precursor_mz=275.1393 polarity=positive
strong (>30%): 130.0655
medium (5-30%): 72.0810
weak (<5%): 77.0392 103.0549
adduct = [M+H]+
formula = C15H18N2O3
fragments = 130.0655 C9H8N+, 72.0810 C4H10N+
class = Organic acids and derivatives > Carboxylic acids and derivatives
np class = Amino acids and Peptides / Small peptides / Dipeptides
smiles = CC(C)C(NC(=O)Cc1c[nH]c2ccccc12)C(=O)O
name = 2-[2-(1H-indol-3-yl)acetamido]-3-methylbutanoic acid
reported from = Solanum lycopersicum
instrument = Bruker timsTOF Pro 2
collision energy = 40 eV
ccs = 162.2
